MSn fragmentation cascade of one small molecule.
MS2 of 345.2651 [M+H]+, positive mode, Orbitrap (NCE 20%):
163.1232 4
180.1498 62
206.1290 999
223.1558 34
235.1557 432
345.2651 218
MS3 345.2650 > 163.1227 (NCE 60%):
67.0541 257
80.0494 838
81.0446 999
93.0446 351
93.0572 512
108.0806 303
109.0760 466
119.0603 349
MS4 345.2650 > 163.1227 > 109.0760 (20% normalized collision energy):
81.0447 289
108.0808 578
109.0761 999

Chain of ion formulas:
C20H33N4O+ -(C10H18N2O)-> C10H15N2+ -(C4H6)-> C6H9N2+
formula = C20H32N4O
smiles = n1cc(C2CCN(C(=O)NCCC3=CCCCCC3)CC2)cn1CC
